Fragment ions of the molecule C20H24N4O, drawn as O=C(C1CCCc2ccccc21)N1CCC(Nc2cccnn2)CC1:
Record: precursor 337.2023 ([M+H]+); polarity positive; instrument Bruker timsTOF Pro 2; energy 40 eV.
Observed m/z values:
intense: 131.086 [C10H11+]. moderate: 84.081 [C5H10N+], 91.054 [C7H7+], 96.056 [C4H6N3+], 162.103 [C9H12N3+], 179.130 [C9H15N4+]. faint: 82.065 [C5H8N+], 129.070 [C10H9+].
Ion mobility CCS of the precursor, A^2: 174.2
